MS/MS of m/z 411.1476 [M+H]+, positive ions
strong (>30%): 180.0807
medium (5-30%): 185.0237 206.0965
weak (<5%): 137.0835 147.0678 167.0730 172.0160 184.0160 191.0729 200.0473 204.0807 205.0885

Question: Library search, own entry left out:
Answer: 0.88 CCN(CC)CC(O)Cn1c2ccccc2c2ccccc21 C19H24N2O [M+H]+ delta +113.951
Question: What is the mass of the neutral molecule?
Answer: 410.1397
Question: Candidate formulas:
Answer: C23H23ClN2O3 (+1.5 ppm), C15H24ClF5N2O3 (+1.9 ppm), C17H24ClN6O2P (+4.0 ppm), C13H29ClFN2O7P (+4.5 ppm); 90 CHNOPSFCl formulas within 5 ppm
Question: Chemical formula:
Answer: C23H23ClN2O3
Question: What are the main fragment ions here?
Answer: 206.0965 C15H12N+; 204.0807 C15H10N+; 191.0729 C14H9N+; 180.0807 C13H10N+; 172.0160 C7H7ClNO2+
Question: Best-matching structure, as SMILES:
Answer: COc1cc(NCC(O)Cn2c3ccccc3c3ccccc32)c(OC)cc1Cl
Question: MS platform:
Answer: Orbitrap ID-X
Question: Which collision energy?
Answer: NCE 60
